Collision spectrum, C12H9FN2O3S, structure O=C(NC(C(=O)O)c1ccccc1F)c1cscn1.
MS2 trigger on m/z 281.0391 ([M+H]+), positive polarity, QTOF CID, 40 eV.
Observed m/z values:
# intense (over 30%)
111.9858
# moderate (5 to 30%)
83.9904 [C3H2NS+], 97.0450 [C6H6F+], 113.9810, 125.0404 [C7H6FO+]
# faint (up to 5%)
124.0566 [C7H7FN+], 129.0114 [C4H5N2OS+]
CCS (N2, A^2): 155.2
